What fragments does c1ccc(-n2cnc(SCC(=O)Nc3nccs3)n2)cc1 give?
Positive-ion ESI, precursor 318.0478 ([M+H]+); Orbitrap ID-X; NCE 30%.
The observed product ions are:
**LARGE** 190.043,208.054,218.038
**MEDIUM** 101.016,163.032,178.043
